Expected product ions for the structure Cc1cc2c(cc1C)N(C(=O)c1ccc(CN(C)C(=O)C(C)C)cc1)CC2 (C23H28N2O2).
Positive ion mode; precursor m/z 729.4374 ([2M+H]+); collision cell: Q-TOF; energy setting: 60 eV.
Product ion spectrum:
peaks <- data.frame(mz = c(119.050, 146.098, 218.119, 219.116, 236.142, 264.138, 365.224),
  rel = c(29, 17, 37, 5, 14, 64, 100),
  assignment = c("C8H7O+", "C10H12N+", "C13H16NO2+", NA, "C17H18N+", "C18H18NO+", "C23H29N2O2+"))
Collision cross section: 272.8
